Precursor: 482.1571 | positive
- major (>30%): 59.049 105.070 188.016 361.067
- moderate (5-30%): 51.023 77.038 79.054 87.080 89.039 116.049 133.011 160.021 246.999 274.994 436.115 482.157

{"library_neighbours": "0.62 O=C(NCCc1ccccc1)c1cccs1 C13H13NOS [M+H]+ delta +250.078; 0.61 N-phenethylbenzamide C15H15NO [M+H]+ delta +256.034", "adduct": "[M+H]+", "formula": "C25H27N3O3S2", "diagnostic_ions": "77.038 = phenyl", "smiles": "Cc1ccc(CNC(=O)CSc2nc3c(sc4ccccc43)c(=O)n2CCCOCC)cc1", "instrument": "Orbitrap ID-X, MSn scans merged into one pseudo-MS2", "collision_energy": "stepped or merged NCE 20/30/40/60"}
